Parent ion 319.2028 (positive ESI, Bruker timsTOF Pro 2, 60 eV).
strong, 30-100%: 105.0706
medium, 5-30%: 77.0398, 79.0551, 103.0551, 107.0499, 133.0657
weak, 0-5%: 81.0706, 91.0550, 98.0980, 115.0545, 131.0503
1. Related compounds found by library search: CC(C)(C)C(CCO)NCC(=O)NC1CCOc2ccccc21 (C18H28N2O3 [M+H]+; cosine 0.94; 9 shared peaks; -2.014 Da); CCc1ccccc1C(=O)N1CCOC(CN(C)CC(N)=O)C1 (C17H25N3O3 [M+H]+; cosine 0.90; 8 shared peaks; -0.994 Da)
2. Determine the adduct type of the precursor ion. [M+H]+
3. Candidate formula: C18H26N2O3
4. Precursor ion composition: C18H27N2O3+
5. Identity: 1-(3,4-dihydro-2H-1-benzopyran-3-yl)-3-[2-(3-ethoxycyclobutyl)ethyl]urea
6. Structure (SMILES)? CCOC1CC(CCNC(=O)NC2COc3ccccc3C2)C1
